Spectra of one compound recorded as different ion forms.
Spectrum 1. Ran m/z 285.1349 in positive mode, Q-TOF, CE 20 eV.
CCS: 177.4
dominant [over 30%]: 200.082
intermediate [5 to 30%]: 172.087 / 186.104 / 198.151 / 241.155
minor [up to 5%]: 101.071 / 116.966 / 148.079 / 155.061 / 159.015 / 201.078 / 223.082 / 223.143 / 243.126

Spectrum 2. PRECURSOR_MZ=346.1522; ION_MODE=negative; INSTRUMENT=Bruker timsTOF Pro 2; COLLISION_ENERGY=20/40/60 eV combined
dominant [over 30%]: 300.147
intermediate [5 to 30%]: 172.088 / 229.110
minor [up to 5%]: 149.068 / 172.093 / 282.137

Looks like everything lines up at 301.1542 from 285.1349 as [M+H-NH3]+; 301.1540 from 346.1522 as [M+HCOO]- neutral.
- Predicted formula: C15H19N5O2
- For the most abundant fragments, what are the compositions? from the [M+HCOO]- precursor, 300.147 C15H18N5O2-; 229.110 C12H13N4O-; 172.088 C10H10N3-
- Canonical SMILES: CN(CCC(N)=O)C(=O)c1cccc(Nc2cnn(C)c2)c1
